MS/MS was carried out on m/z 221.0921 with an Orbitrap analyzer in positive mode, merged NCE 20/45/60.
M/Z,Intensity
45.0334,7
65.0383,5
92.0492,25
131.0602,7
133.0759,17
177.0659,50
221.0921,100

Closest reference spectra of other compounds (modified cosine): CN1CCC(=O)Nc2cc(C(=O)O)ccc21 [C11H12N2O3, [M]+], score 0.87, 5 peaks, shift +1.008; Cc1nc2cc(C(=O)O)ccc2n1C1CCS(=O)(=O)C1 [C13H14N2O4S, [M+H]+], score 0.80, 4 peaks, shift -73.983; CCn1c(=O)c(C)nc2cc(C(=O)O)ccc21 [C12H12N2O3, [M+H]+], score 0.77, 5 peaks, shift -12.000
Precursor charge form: [M+H]+
Mass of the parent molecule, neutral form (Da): 220.0848
Formulas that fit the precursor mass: C11H12N2O3 (+0.1 ppm), C9H14F2N2S (+1.1 ppm), C6H13ClN6O (+4.0 ppm)
Anyone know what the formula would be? C11H12N2O3
Annotated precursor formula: C11H13N2O3+
For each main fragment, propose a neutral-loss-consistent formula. 177.0659 C9H9N2O2+, 133.0759 C8H9N2+, 131.0602 C8H7N2+
Report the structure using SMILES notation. Cc1nc2cc(C(=O)O)ccc2n1CCO
